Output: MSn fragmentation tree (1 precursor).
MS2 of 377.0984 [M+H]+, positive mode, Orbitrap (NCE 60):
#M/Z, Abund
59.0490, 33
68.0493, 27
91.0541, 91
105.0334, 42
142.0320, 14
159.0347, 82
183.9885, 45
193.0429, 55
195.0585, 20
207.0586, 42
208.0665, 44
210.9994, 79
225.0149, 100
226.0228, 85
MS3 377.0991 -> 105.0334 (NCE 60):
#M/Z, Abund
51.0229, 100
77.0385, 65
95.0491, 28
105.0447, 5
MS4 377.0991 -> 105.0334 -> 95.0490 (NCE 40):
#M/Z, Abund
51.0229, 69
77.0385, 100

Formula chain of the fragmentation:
C18H21N2O3S2+ -(C11H16N2O2S2)-> C7H5O+
Q: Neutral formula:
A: C18H20N2O3S2
Q: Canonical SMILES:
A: COCCn1c(SCC(=O)c2ccccc2)nc2c(c1=O)SC(C)C2
